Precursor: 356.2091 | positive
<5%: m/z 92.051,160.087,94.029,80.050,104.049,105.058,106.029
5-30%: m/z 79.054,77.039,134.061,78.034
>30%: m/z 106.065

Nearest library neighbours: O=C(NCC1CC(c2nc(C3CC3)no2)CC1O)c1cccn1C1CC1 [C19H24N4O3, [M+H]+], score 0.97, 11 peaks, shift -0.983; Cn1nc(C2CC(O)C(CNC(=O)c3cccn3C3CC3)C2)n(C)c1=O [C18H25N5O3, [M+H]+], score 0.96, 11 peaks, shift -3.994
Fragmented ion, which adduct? [M+H]+
Molecule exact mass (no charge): 355.2008
Formulas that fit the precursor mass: C14H28F3N5S (+0.2 ppm), C11H27ClFN9O (+2.0 ppm), C19H25N5O2 (+2.8 ppm), C19H33NOS2 (+4.1 ppm), C14H26ClN9 (+5.2 ppm); 33 CHNOPSFCl formulas within 10 ppm
Molecular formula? C19H25N5O2
Connectivity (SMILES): c1(COC)n[nH]c(C2CN(C(=O)c3cccn3C3CC3)CC2C2CC2)n1
MS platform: Bruker timsTOF Pro 2
Energy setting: 60 eV
Collision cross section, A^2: 185.2
